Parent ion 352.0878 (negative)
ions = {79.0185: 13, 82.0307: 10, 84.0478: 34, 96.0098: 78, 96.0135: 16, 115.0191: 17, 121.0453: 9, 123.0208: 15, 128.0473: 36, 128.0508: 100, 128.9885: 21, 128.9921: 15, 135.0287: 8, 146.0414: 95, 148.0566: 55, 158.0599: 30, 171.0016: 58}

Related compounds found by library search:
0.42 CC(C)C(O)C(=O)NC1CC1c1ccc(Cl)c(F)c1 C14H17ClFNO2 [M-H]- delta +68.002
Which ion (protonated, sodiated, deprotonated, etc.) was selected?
[M-H]-
Possible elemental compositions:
C16H17ClFN3O3 (+2.3 ppm), C10H18ClFN7O2P (+5.3 ppm), C24H16ClN (-5.8 ppm); 101 CHNOPSFCl formulas within 10 ppm
Identify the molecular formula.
C16H17ClFN3O3
Write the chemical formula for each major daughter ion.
171.0016 C8H5ClFO-; 148.0566 C9H7FN-; 146.0414 C9H5FN-
Best-matching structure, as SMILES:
Cc1cc(CNC(=O)N2CCOC(c3ccc(F)c(Cl)c3)C2)on1
Identify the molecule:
2-(3-chloro-4-fluorophenyl)-N-[(3-methyl-1,2-oxazol-5-yl)methyl]morpholine-4-carboxamide
Which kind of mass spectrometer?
Bruker timsTOF Pro 2
CE:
60 eV
Collision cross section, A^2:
184.8
